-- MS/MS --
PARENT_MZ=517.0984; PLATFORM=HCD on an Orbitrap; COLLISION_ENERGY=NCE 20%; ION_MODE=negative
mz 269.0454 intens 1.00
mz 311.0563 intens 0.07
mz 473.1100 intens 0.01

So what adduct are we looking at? [M-H]-
Peak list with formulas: 311.0563 C17H11O6-, 269.0454 C15H9O5-
Give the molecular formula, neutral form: C24H22O13
Structure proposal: O=C(O)CC(=O)OCC1OC(Oc2cc(O)c3c(=O)cc(-c4ccc(O)cc4)oc3c2)C(O)C(O)C1O
What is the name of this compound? 6''-Malonylcosmosiin
Reported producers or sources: Chrysanthemum x morifolium
